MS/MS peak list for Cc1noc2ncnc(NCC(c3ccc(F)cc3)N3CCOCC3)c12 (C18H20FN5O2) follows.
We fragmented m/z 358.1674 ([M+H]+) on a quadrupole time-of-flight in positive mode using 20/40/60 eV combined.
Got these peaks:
107.025 11
109.045 6 C7H6F+
133.046 6 C9H6F+
146.041 4 C9H5FN+
244.089 4
271.101 100 C14H12FN4O+
358.168 7 C18H21FN5O2+
Collision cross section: 183.7
